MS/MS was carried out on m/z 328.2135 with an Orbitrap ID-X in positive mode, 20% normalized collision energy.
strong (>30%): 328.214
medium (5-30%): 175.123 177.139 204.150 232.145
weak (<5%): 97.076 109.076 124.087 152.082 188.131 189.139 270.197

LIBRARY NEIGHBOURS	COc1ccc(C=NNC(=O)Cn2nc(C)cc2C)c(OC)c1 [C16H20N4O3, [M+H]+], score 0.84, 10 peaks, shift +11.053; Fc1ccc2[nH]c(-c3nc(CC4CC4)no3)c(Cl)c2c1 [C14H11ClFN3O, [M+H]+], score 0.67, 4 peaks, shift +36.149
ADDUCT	[M+H]+
CANDIDATE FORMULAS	C18H25N5O (+1.0 ppm), C15H26FN5O2 (-2.5 ppm), C16H30N3O2P (-4.1 ppm); 9 CHNOPSFCl formulas within 5 ppm
FORMULA	C18H25N5O
FRAGMENTS	232.145 C13H18N3O+; 204.150 C12H18N3+; 177.139 C11H17N2+; 175.123 C11H15N2+; 152.082 C7H10N3O+; 124.087 C6H10N3+; 109.076 C6H9N2+
SMILES	CCN(CC)c1ccc(C=NNC(=O)Cn2nc(C)cc2C)cc1
